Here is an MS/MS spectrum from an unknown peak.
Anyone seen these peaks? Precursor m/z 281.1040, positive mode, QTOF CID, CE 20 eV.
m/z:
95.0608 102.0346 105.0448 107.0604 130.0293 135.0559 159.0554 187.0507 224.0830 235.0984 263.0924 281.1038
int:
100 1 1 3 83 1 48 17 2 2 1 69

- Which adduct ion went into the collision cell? [M+H]+
- Neutral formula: C15H12N4O2
- What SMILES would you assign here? C(#N)c1ccc(C(=O)NCC(=O)Nc2cccnc2)cc1
